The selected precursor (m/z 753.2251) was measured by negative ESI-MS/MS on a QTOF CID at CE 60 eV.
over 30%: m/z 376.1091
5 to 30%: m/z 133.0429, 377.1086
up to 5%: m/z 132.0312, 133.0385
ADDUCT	[2M-H]-
NEUTRAL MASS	377.1158
FORMULA	C16H19N5O4S
SMILES	Cn1cc(C2OCCCC2NS(=O)(=O)c2ccc3[nH]c(=O)[nH]c3c2)cn1
